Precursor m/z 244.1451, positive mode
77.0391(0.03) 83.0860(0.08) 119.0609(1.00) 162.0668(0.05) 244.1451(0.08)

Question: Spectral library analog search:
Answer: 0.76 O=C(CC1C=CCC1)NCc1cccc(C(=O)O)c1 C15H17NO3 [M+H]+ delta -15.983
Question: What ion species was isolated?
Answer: [M+H]+
Question: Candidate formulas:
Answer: C6H19ClFN7 (+1.5 ppm), C14H17N3O (+2.7 ppm), C12H22NO2P (-4.1 ppm), C8H19F2N3O3 (-6.7 ppm), C7H14FN9 (+9.1 ppm); 8 CHNOPSFCl formulas within 10 ppm
Question: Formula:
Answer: C14H17N3O
Question: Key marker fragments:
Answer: 77.0391 = phenyl
Question: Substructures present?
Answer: benzene ring
Question: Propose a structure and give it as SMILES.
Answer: c1ccc(-c2noc(NC3CCCCC3)n2)cc1
Question: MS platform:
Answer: Bruker timsTOF Pro 2
Question: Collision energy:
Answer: 20 eV
Question: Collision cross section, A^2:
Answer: 160.5
